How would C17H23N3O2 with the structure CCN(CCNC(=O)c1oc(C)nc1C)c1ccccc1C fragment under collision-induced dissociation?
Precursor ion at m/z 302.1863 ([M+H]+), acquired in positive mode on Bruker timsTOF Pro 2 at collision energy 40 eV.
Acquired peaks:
68.050: 11, 96.045: 64, 124.040: 63, 167.082: 100
